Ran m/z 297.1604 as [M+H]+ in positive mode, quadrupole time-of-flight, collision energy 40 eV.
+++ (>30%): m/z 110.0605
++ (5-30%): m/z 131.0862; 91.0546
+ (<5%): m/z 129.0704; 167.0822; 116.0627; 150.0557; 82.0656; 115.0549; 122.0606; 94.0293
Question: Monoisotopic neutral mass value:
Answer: 296.1525
Question: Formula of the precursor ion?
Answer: C18H21N2O2+
Question: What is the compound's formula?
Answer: C18H20N2O2
Question: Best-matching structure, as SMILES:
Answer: Cc1ccc(OCC(=O)NC(c2ccccc2)C2CC2)cn1
